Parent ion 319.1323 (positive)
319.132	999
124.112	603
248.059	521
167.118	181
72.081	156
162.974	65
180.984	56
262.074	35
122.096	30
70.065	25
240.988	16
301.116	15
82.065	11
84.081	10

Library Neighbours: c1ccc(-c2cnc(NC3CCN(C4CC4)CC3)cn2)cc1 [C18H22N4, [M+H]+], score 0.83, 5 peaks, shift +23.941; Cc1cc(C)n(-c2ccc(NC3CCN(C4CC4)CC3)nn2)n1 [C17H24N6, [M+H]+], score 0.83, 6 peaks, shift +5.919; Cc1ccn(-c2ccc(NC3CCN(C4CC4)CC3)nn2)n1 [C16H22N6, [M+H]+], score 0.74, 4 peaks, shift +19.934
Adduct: [M+H]+
Formula: C16H19ClN4O
Smiles: Clc1cccc(-c2nnc(NC3CCN(C4CC4)CC3)o2)c1
Instrument: Orbitrap ID-X
Collision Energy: 20% (normalized)
